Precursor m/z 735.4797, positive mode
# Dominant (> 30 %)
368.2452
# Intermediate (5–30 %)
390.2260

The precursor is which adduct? [2M+H]+. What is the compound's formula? C21H29N5O. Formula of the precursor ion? C42H59N10O2+. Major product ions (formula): 368.2452 C21H30N5O+. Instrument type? Bruker timsTOF Pro 2. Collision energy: 20 eV. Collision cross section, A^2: 269.2.
